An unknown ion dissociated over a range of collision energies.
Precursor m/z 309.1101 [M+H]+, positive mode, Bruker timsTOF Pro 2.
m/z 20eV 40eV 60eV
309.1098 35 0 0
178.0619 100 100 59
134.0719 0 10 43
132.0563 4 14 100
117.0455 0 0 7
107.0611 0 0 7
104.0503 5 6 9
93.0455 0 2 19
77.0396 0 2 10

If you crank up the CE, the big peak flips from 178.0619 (C8H8N3O2+) to 132.0563 (C7H6N3+).
FORMULA	C15H12N6O2
NAME	(1H-1,2,3-benzotriazol-5-yl)methyl 3-methyl-3H-imidazo[4,5-b]pyridine-6-carboxylate
SMILES	Cn1cnc2cc(C(=O)OCc3ccc4[nH]nnc4c3)cnc21
